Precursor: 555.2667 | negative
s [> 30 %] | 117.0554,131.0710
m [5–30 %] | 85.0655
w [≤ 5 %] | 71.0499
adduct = [M+HCOO]-
candidate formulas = C34H39O2P (-0.5 ppm), C19H38F4N4O7 (+1.6 ppm), C23H42O12 (+1.7 ppm), C15H40F2N10O3S2 (-1.8 ppm); 103 CHNOPSFCl formulas within 5 ppm
formula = C23H42O12
rdbe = 3
class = Depsipeptides
groups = ester; alcohol
smiles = CCC(C)C(O)C(=O)OC(C(=O)OC(C(=O)OCC(O)C(O)C(O)C(O)CO)C(C)CC)C(C)C
instrument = Orbitrap ID-X
collision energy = NCE 60%
